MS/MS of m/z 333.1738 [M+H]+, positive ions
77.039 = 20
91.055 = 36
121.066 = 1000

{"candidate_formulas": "C17H24N4OS (-1.7 ppm), C19H25ClN2O (+3.0 ppm), C18H25N2O2P (+3.5 ppm), C17H21FN4O2 (+5.0 ppm), C20H28S2 (+9.9 ppm); 39 CHNOPSFCl formulas within 10 ppm", "formula": "C17H24N4OS", "precursor_ion": "C17H25N4OS+", "smiles": "c1(C)nnc(NCC2CCN(Cc3ccc(OC)cc3)CC2)s1", "instrument": "Bruker timsTOF Pro 2", "collision_energy": "40 eV", "ccs": "253.6"}
